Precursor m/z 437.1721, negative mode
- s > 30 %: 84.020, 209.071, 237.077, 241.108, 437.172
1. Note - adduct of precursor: [M-H]-
2. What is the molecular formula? C25H22N6O2
3. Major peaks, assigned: 237.077 C13H9N4O-
4. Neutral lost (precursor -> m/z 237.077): C12H12N2O
5. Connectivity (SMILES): COc1ccccc1-n1nnc(C(=O)NCCc2c[nH]c3ccccc23)c1-c1ccccn1
6. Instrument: Orbitrap ID-X
7. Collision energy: 20% (normalized)
